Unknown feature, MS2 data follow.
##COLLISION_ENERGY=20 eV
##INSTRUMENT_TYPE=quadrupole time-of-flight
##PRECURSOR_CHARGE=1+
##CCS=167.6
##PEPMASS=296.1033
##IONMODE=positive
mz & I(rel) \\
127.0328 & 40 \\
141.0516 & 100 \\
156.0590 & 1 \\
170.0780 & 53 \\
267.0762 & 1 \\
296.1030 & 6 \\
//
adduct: [M+H]+
formula: C14H15F2N3S
smiles: Cc1cc(F)c(CNCc2nnc(C3CC3)s2)c(F)c1
name: [(5-cyclopropyl-1,3,4-thiadiazol-2-yl)methyl][(2,6-difluoro-4-methylphenyl)methyl]amine
